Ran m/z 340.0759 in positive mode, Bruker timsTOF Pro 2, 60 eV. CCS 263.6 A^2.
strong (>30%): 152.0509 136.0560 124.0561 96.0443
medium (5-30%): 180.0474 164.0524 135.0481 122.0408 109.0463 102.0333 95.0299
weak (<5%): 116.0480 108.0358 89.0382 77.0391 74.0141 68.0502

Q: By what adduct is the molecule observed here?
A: [M+H]+
Q: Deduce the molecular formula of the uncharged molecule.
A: C14H14FN3O4S
Q: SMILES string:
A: Cc1cnc(CNS(=O)(=O)c2cc3c(cc2F)NC(=O)CC3)o1
